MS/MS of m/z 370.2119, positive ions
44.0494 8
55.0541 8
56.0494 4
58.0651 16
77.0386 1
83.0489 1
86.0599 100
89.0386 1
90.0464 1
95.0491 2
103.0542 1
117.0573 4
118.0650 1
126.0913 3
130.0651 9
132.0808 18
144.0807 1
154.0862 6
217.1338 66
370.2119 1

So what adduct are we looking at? [M+H]+. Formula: C21H27N3O3. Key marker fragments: 130.0651 = indolylmethyl (quinolinium). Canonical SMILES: CC(NC(=O)C1CCC1)C(=O)N1CCOCC1Cc1c[nH]c2ccccc12. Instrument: Orbitrap ID-X, MSn scans merged into one pseudo-MS2. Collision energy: stepped or merged NCE 15/20/40/60.
